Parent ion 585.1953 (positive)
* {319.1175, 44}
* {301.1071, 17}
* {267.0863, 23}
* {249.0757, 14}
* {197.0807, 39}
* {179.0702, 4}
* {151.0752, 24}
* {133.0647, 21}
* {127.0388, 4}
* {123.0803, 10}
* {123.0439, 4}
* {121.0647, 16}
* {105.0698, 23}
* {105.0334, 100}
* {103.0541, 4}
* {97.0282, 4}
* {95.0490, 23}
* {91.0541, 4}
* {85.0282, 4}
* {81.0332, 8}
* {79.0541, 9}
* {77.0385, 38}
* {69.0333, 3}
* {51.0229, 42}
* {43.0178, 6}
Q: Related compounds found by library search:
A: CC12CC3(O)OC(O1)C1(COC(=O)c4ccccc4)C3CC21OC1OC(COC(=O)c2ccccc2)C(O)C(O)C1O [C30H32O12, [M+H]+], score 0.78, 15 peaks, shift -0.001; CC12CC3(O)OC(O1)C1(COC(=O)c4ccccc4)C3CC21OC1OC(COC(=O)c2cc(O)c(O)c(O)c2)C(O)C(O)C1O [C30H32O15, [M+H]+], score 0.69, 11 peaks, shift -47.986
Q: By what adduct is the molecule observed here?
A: [M+H]+
Q: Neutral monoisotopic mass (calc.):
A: 584.1894
Q: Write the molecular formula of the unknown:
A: C30H32O12
Q: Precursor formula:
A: C30H33O12+
Q: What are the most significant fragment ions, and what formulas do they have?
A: 319.1175 C17H19O6+, 105.0334 C7H5O+, 51.0229 C4H3+
Q: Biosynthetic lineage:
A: Terpenoids / Monoterpenoids / Pinane monoterpenoids
Q: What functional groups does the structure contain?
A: ester; lactone; alcohol; glycoside; benzene ring
Q: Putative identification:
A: Benzoylalbiflorin
Q: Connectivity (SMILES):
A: C1(OC23CC4C(O)CC2(C)OC(=O)C43COC(=O)c2ccccc2)OC(COC(=O)c2ccccc2)C(O)C(O)C1O
Q: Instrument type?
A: Orbitrap ID-X, MSn scans merged into one pseudo-MS2
Q: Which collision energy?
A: NCE 15/20/40/60 merged
